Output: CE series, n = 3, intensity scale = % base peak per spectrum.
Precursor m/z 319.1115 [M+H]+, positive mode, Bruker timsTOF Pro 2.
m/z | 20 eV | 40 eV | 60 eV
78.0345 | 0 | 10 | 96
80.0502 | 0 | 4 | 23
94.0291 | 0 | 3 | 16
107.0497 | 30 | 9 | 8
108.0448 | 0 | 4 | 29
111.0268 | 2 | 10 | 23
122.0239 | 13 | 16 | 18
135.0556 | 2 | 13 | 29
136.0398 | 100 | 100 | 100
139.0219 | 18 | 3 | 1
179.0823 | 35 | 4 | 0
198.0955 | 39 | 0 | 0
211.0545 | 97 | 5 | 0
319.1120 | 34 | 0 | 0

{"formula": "C16H18N2O3S", "smiles": "COc1ncccc1C(=O)N1CCSCC1c1ccc(C)o1", "name": "4-(2-methoxypyridine-3-carbonyl)-3-(5-methylfuran-2-yl)thiomorpholine"}
